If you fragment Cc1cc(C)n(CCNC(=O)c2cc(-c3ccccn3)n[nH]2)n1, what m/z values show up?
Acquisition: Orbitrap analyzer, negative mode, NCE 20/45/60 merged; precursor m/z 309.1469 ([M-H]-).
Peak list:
ABUNDANT [> 30 %]: m/z 309.146 95.061
LESS ABUNDANT [5–30 %]: m/z 213.077 144.056
LOW ABUNDANCE [≤ 5 %]: m/z 183.067 103.029 41.998 40.019
